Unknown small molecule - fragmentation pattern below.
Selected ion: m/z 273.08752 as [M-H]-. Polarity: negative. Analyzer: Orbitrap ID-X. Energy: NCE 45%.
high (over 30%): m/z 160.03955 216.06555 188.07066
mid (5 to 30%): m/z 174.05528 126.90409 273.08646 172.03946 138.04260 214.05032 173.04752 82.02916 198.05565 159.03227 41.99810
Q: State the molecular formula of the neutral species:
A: C14H14N2O4
Q: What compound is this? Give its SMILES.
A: CN1C(=O)CCC(N2Cc3ccc(O)cc3C2=O)C1=O
